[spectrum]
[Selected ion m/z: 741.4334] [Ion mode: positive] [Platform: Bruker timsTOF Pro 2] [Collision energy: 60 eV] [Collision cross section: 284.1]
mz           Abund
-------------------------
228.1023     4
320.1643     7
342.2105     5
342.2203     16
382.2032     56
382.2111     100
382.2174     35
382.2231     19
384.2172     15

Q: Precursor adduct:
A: [2M+Na]+
Q: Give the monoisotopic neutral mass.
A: 359.2209
Q: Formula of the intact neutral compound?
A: C20H29N3O3
Q: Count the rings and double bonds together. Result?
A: 8
Q: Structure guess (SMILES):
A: CNC(=O)C1(COC)CCCN1C(=O)c1ccc(N2CCCCC2)cc1
